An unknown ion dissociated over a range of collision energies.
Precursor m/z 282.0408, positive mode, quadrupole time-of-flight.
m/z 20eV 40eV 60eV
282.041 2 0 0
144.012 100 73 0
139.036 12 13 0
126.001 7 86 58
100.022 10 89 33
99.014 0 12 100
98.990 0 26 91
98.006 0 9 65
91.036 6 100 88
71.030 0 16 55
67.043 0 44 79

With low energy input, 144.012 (C5H6NO2S+) is the prominent product ion; with high energy input, 99.014 (C4H5NS+) is.
Q: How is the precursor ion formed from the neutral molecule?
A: [M+H]+
Q: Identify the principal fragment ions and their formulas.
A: 144.012 C5H6NO2S+; 139.036 C5H6F3O+; 126.001 C5H4NOS+; 100.022 C4H6NS+; 99.014 C4H5NS+; 98.990 C4H3OS+; 98.006 C4H4NS+; 91.036 C4H5F2+
Q: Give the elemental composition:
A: C10H10F3NO3S
Q: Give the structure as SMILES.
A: CC(CC(=O)Nc1cc(C(=O)O)cs1)C(F)(F)F
